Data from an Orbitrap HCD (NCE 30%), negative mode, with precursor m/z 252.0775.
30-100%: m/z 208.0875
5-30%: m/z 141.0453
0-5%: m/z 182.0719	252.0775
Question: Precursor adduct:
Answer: [M-H]-
Question: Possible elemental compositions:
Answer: C14H11N3O2 (-1.4 ppm), C9H12ClN7 (+2.0 ppm), C6H13ClFN7O (-2.5 ppm), C7H11N9S (-4.1 ppm), C7H8FN9O (+4.7 ppm); 7 CHNOPSFCl formulas within 5 ppm
Question: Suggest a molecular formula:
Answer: C14H11N3O2
Question: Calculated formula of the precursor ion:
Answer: C14H10N3O2-
Question: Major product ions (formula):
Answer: 208.0875 C13H10N3-
Question: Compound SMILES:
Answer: Cc1nn(-c2ccccc2)c2ncc(C(=O)O)cc12
